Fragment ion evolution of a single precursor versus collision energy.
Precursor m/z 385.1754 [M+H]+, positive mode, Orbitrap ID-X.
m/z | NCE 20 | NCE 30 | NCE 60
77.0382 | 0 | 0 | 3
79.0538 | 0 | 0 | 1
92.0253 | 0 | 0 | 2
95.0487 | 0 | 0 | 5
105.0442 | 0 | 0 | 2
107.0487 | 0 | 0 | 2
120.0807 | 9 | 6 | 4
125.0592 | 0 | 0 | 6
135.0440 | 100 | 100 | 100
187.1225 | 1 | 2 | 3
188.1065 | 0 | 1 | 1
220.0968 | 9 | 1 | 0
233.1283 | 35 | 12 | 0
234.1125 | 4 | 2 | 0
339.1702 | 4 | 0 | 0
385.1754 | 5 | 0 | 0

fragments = 233.1283 C13H17N2O2+; 135.0440 C8H7O2+
formula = C21H24N2O5
smiles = N(C(=O)CCCNC(=O)c1ccc(OC)cc1)C(Cc1ccccc1)C(=O)O
